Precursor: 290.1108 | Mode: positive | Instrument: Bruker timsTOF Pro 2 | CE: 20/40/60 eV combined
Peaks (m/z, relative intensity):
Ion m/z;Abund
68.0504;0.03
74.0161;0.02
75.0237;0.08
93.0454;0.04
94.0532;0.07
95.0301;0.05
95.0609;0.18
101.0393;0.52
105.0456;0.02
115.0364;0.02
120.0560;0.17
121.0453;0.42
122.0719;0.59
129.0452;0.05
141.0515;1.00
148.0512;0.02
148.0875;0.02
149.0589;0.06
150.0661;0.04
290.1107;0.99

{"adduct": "[M+H]+", "neutral_mass": "289.1027", "precursor_ion": "C15H14F2N3O+", "fragments": "141.0515 C8H7F2+, 121.0453 C8H6F+, 120.0560 C6H6N3+", "formula": "C15H13F2N3O", "rdbe": "10", "groups": "amide; benzene ring; pyrimidine; aryl fluoride", "smiles": "CC(C(=O)N1Cc2cncnc2C1)c1ccc(F)cc1F"}
